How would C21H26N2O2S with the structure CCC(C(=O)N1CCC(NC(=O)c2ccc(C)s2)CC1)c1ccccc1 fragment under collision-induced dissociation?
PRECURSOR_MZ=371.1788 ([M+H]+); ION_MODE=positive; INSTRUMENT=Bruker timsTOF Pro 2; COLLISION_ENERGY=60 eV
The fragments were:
84.082[21]
91.055[999]
97.012[58]
125.006[827]
